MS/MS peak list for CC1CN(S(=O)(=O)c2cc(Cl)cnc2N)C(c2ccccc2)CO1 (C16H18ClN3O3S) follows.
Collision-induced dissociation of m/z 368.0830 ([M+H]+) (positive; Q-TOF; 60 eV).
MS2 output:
72.9849; 12 | 91.0548; 19 | 92.0375; 38 |
99.9954; 71 | 111.9952; 10 | 115.0064; 13 |
119.0735; 9 | 125.9987; 10 | 127.0064; 100 |
131.0616; 7 | 145.0169; 6 | 155.0376; 7
